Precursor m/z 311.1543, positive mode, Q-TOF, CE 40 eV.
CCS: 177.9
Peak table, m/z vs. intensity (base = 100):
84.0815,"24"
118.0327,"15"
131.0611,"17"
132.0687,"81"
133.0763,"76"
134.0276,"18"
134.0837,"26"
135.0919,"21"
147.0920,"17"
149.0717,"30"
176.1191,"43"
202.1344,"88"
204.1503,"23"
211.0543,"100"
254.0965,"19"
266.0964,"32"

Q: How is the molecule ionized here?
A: [M+H]+
Q: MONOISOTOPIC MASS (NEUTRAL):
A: 310.1463
Q: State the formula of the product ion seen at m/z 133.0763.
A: C8H9N2+
Q: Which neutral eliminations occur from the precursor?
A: C2H7N (dimethylamine or ethylamine) to 266.0964
Q: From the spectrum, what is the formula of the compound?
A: C14H22N4O2S
Q: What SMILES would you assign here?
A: CN(C)C1CN(c2cc(S(=O)(=O)N3CCCC3)ccn2)C1
Q: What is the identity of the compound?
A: N,N-dimethyl-1-[4-(pyrrolidine-1-sulfonyl)pyridin-2-yl]azetidin-3-amine
